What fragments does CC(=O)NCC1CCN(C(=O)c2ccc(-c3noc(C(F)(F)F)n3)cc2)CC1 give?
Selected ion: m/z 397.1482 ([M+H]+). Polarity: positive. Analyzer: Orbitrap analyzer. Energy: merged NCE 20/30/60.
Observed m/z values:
strong (>30%): 98.0962 241.0221 397.1482
medium (5-30%): 68.9943 90.0334 116.0365 144.0314 163.0298 211.0311 355.1373
weak (<5%): 136.0388 139.1228 155.0348 183.0361 231.0374 338.1111
